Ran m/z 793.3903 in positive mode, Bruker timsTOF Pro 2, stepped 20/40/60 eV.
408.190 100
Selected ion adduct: [2M+Na]+. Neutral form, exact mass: 385.2002. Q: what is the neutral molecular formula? C21H27N3O4. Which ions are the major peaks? 408.190 C21H27N3NaO4+.
